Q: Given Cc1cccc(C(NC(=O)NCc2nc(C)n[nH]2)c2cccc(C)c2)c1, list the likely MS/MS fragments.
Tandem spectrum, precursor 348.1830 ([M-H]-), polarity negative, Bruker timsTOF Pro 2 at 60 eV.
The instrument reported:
82.041 / 20 <C3H4N3-> | 95.049 / 37 | 111.068 / 100 <C4H7N4->
Collision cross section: 204.7
